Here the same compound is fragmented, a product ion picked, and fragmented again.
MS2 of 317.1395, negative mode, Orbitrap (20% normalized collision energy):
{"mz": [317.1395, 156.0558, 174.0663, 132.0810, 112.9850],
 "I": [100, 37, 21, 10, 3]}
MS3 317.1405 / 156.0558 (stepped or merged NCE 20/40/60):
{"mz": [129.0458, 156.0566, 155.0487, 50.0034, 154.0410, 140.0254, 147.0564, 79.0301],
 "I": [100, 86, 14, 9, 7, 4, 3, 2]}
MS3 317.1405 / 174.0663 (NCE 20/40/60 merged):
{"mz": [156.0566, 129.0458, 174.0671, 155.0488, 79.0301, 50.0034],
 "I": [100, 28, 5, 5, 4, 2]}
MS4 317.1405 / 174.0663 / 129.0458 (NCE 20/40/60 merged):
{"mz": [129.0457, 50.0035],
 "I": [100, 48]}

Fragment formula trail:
C19H17N4O-, minus C10H11NO gives C9H6N3-
Determine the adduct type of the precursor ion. [M-H]-. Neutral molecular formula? C19H18N4O. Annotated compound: N-[(3,4-DIMETHYLPHENYL)METHYL]-6-(PYRIMIDIN-5-YL)PYRIDINE-3-CARBOXAMIDE. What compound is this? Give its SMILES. Cc1ccc(CNC(=O)c2ccc(-c3cncnc3)nc2)cc1C.
